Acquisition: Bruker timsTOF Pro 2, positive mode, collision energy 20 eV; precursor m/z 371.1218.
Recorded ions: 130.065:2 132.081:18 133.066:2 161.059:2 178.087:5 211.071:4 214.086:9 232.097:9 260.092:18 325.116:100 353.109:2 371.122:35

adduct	[M+H]+
fragments	325.116 C16H16F3N2O2+, 260.092 C14H14NO4+, 232.097 C13H14NO3+, 214.086 C13H12NO2+, 211.071 C9H11N2O4+
formula	C17H17F3N2O4
rdbe	9
smiles	O=C(O)C1CN(C(=O)C2CC(=O)N(CC(F)(F)F)C2)Cc2ccccc21
